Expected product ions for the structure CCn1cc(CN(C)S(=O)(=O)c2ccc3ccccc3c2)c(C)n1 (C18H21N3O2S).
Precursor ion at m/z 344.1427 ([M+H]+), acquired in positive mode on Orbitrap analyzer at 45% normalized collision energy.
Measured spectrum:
strong (>30%): 123.091 [C7H11N2+] 124.099 [C7H12N2+] 145.064 155.060 191.016 [C10H7O2S+]
medium (5-30%): 68.049 83.073 95.060 [C5H7N2+] 109.076 [C6H9N2+] 119.049 152.118 [C8H14N3+] 234.058 [C12H12NO2S+]
